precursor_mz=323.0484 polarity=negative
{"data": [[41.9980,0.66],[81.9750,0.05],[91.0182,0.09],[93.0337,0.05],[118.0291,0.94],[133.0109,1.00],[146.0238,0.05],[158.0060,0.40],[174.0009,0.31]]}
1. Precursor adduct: [M-H]-
2. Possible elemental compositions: C14H10F2N2O5 (-0.3 ppm), C8H18ClFN2O6S (-0.4 ppm), C9H13F5N2O3S (-3.2 ppm), C17H12N2O3S (-3.7 ppm), C13H14ClN4O2P (+4.3 ppm); 48 CHNOPSFCl formulas within 5 ppm
3. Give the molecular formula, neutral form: C17H12N2O3S
4. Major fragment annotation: 174.0009 C9H4NOS-; 158.0060 C9H4NS-; 133.0109 C8H5S-; 118.0291 C7H4NO-; 41.9980 CNO-
5. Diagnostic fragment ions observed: 41.9980 = cyanate
6. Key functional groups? amide, benzene ring, thiophene
7. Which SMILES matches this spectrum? c1sc2ccccc2c1C(=O)NN=Cc1ccc2c(c1)OCO2
8. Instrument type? Orbitrap ID-X
9. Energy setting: NCE 60%
